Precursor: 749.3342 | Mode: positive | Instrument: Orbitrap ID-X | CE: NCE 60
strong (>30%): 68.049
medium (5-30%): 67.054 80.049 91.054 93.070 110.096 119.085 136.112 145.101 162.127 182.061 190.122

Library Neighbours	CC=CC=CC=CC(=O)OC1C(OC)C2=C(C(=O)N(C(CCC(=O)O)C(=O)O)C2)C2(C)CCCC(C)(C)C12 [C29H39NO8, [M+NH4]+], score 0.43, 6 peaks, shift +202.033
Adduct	[M+NH4]+
Formula	C35H46FN5O9S
Precursor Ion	C35H50FN6O9S+
Fragments	182.061 C9H9FNO2+, 91.054 C7H7+, 68.049 C4H6N+
Smiles	CC(C)(C)OC(=O)NC1CCCCCC=CC2CC2(C(=O)NS(=O)(=O)C2CC2)NC(=O)C2CC(OC(=O)N3Cc4cccc(F)c4C3)CN2C1=O
Name	Danoprevir
